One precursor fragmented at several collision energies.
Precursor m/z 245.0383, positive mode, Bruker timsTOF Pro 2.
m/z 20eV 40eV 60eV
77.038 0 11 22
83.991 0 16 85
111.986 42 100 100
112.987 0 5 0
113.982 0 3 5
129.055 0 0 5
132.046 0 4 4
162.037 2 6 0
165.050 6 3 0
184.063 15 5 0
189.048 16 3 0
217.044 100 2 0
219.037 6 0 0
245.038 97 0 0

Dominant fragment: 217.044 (C11H9N2OS+) at low energy, 111.986 (C4H2NOS+) at high energy.
- Name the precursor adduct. [M+H-H2O]+
- Major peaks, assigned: 217.044 C11H9N2OS+; 189.048 C10H9N2S+; 111.986 C4H2NOS+; 83.991 C3H2NS+; 77.038 C6H5+
- Molecular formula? C12H10N2O3S
- Translate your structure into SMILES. Cc1ccc(NC(=O)c2cscn2)cc1C(=O)O
